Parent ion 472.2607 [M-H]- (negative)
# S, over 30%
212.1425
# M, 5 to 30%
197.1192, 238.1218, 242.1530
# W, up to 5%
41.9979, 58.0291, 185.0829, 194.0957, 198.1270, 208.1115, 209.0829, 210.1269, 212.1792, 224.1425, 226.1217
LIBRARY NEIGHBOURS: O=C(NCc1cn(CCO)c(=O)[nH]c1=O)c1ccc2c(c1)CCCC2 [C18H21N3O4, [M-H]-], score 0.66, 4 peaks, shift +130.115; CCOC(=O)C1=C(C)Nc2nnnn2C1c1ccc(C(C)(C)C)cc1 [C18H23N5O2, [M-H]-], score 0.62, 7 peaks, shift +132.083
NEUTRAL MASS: 473.2678
FORMULA: C29H35N3O3
SMILES: CCc1cccc2c3c([nH]c12)C(CC)(CC(=O)NCC1CC(=O)N(Cc2ccccc2)C1)OCC3
INSTRUMENT: Orbitrap ID-X
COLLISION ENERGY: 60% (normalized)
